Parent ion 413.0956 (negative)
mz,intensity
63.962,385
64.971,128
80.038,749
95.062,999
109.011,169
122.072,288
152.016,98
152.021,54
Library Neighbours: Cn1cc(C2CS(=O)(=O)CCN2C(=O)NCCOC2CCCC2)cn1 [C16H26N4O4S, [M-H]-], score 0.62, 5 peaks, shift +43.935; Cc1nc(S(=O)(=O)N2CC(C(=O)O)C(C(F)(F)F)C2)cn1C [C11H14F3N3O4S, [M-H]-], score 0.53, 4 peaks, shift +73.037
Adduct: [M+HCOO]-
Formula: C15H20N4O3S2
Fragments: 152.016 C7H6NOS-; 122.072 C6H8N3-; 109.011 C6H5S-; 95.062 C5H7N2-; 80.038 C4H4N2-; 64.971 HO2S-; 63.962 O2S-
Rdbe: 8
Name: 3-(1-methyl-1H-pyrazol-4-yl)-1,1-dioxo-N-[2-(thiophen-3-yl)ethyl]-1lambda6-thiomorpholine-4-carboxamide
Smiles: Cn1cc(C2CS(=O)(=O)CCN2C(=O)NCCc2ccsc2)cn1
Instrument: Bruker timsTOF Pro 2
Collision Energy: 60 eV
Ccs: 192.6
